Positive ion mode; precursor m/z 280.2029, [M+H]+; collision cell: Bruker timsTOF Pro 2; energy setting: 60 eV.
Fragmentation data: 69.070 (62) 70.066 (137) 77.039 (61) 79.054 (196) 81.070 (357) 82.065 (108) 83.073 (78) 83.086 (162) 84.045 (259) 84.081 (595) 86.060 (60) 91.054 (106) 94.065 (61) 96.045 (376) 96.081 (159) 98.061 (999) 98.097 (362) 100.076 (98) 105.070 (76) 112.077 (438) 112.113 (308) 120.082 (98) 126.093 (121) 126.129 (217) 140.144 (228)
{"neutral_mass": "279.1947", "candidate_formulas": "C12H26FN3O3 (-0.7 ppm), C8H25N9S (+0.9 ppm), C15H25N3O2 (+3.4 ppm), C10H26ClN7 (+6.5 ppm), C8H22FN9O (+8.9 ppm); 9 CHNOPSFCl formulas within 10 ppm", "formula": "C15H25N3O2", "fragments": "112.077 C6H10NO+, 98.061 C5H8NO+, 84.081 C5H10N+", "smiles": "Cc1ocnc1CNC(=O)N1CCCCC1CC(C)C", "name": "N-[(5-methyl-1,3-oxazol-4-yl)methyl]-2-(2-methylpropyl)piperidine-1-carboxamide"}
